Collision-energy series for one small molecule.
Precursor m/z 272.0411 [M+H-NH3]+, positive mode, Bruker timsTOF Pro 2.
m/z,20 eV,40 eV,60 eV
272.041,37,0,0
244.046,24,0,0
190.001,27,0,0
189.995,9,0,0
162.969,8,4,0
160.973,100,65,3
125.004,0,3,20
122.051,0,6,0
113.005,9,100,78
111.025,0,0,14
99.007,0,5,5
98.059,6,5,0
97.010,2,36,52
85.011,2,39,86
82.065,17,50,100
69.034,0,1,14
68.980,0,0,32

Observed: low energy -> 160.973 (C5H5O2S2+) base peak; high energy -> 82.065 (C5H8N+) base peak.
Fragments: 244.046 C10H14NO2S2+, 190.001 C6H8NO2S2+, 160.973 C5H5O2S2+, 97.010 C5H5S+, 85.011 C4H5S+, 82.065 C5H8N+, 69.034 C4H5O+
Formula: C11H16N2O3S2
Smiles: Cc1ccc(S(=O)(=O)N2CCC(C(N)=O)CC2)s1
